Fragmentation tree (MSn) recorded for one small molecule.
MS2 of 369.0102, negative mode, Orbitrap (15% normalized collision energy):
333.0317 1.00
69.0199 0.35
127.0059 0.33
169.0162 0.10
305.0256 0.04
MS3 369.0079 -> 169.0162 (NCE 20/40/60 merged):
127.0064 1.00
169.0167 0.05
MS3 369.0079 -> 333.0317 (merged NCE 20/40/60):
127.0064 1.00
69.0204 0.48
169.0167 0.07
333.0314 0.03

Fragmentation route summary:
C13H11Cl2N6OS- -(ClH)-> C13H10ClN6OS-
Adduct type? [M+Cl]-. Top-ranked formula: C13H11ClN6OS. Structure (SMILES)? O=C(CC(c1ccsc1)n1cnnn1)Nc1ccc(Cl)cn1.
